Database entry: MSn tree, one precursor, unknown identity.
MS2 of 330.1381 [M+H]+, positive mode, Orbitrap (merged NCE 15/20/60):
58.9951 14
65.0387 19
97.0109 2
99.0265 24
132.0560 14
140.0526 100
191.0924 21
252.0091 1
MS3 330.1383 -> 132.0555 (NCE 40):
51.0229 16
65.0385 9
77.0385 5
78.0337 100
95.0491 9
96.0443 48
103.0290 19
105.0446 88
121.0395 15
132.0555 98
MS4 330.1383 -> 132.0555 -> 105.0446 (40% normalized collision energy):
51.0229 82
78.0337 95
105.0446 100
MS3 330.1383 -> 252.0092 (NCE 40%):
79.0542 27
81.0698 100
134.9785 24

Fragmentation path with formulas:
C16H20N5OS+ -(C9H14N2OS)-> C7H6N3+ -(CHN)-> C6H5N2+
State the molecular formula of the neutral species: C16H19N5OS. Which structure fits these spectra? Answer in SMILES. Cc1nc(C)c(C(C)N(C)C(=O)Cn2ncc3cccnc32)s1.
